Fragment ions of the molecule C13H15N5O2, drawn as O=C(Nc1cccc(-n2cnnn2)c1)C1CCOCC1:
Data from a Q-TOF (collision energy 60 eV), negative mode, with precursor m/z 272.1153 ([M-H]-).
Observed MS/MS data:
+++ (over 30%): 104.039,131.049 [C9H7O-],158.036
++ (5 to 30%): 90.036 [C6H4N-],115.030,116.039,117.046,130.040 [C7H4N3-]
CCS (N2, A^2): 165.7
